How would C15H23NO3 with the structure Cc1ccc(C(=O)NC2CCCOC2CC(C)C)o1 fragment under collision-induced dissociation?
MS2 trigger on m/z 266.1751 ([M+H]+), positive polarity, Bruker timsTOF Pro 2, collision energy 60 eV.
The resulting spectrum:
Product m/z	Rel. Int.	Ion
109.029	999	C6H5O2+
79.054	170	C6H7+
81.070	155	C6H9+
77.038	73	C6H5+
67.054	49	C5H7+
83.049	30	C5H7O+
65.038	22	C5H5+
93.070	21	C7H9+
